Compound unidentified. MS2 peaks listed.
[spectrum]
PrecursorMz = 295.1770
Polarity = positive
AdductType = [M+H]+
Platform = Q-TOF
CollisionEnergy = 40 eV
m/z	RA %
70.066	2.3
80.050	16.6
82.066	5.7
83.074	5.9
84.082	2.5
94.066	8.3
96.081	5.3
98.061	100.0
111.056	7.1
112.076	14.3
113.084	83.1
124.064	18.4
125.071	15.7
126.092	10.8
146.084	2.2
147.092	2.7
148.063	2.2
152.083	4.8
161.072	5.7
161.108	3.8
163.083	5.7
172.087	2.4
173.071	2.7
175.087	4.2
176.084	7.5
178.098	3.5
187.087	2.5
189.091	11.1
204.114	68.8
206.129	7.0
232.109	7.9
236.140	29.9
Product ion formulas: 236.140 C12H18N3O2+, 204.114 C11H14N3O+, 126.092 C7H12NO+, 125.071 C6H9N2O+, 124.064 C6H8N2O+, 112.076 C6H10NO+, 98.061 C5H8NO+, 80.050 C5H6N+. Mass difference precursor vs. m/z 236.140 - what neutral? C2H5NO. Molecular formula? C14H22N4O3. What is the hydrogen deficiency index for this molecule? 6. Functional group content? amide; methoxy; tertiary amine; pyrrolidine; pyrimidine. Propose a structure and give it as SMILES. CNC(=O)C1(COC)CCCN1Cc1ccnc(OC)n1.
